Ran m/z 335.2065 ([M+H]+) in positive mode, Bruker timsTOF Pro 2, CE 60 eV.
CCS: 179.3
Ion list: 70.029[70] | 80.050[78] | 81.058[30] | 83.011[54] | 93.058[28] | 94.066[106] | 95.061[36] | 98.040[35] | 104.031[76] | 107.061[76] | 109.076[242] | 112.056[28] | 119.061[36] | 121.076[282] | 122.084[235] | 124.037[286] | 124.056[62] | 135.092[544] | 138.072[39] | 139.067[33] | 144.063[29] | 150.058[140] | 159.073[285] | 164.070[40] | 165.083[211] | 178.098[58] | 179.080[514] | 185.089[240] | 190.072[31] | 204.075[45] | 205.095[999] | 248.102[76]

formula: C15H25F3N4O
groups: urea, pyrazole, trifluoromethyl
smiles: CCC(C)(C)NC(=O)NC(C)c1c(C)nn(CC(F)(F)F)c1C
